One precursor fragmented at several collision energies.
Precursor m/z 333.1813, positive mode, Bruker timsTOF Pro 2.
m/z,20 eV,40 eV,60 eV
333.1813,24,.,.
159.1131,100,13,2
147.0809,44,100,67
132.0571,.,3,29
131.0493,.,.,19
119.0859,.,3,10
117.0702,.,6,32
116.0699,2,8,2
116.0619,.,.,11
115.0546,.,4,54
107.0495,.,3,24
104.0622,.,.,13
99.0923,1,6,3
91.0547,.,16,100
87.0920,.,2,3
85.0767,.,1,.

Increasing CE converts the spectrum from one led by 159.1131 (C7H15N2O2+) to one led by 91.0547 (C7H7+).
Which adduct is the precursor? [M+H]+
Annotated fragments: 159.1131 C7H15N2O2+; 147.0809 C10H11O+; 132.0571 C9H8O+; 131.0493 C9H7O+; 119.0859 C9H11+; 117.0702 C9H9+; 116.0619 C9H8+; 115.0546 C9H7+
Empirical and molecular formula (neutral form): C18H24N2O4
Suggested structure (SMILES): COCC(=O)N1CCN(C(=O)C2CCc3ccc(OC)cc32)CC1
What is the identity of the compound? 2-methoxy-1-[4-(6-methoxy-2,3-dihydro-1H-indene-1-carbonyl)piperazin-1-yl]ethan-1-one
